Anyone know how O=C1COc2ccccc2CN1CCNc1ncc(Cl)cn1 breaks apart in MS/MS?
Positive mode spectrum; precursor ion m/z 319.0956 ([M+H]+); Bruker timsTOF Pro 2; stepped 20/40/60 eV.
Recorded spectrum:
190.0869 100 C11H12NO2+
301.0857 20 C15H14ClN4O+
119.0496 20 C8H7O+
319.0962 17 C15H16ClN4O2+
91.0548 13 C7H7+
156.0329 6 C6H7ClN3+
160.0766 5 C10H10NO+
147.0447 5 C9H7O2+
162.0919 4 C10H12NO+
172.0765 4 C11H10NO+
77.0397 4 C6H5+
105.0339 3 C7H5O+
CCS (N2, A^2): 171.0
